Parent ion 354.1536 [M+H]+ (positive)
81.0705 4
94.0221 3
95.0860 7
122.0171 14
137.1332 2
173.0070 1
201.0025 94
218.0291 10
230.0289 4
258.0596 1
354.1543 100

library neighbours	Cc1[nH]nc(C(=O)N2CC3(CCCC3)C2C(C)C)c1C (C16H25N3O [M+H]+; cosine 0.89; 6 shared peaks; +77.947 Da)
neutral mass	353.1461
formula	C18H24FNO3S
fragments	230.0289 C9H9FNO3S+, 218.0291 C8H9FNO3S+, 201.0025 C8H6FO3S+, 122.0171 C7H3FO+, 95.0860 C7H11+, 81.0705 C6H9+
smiles	CS(=O)(=O)c1ccc(F)c(C(=O)N2CCCC2C2CCCCC2)c1
instrument	Bruker timsTOF Pro 2
collision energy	20/40/60 eV combined
ccs	186.8
